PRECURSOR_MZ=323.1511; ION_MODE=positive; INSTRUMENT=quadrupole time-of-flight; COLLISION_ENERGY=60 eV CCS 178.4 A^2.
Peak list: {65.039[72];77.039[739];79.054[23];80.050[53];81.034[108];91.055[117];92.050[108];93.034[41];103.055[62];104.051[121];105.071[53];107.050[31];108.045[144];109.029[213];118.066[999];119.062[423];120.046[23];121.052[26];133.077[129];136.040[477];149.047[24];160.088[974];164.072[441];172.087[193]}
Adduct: [M+H]+
Formula: C18H18N4O2
Smiles: n1nc(CNc2cccc3c2OCCO3)n(C)c1-c1ccccc1
